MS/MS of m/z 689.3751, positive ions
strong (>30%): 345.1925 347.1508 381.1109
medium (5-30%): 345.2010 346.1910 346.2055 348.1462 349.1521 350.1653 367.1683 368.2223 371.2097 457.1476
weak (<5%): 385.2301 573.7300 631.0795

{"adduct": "[2M+H]+", "formula": "C18H24N4O3", "fragments": "345.1925 C18H25N4O3+", "instrument": "Bruker timsTOF Pro 2", "collision_energy": "20 eV", "ccs": "259.3"}
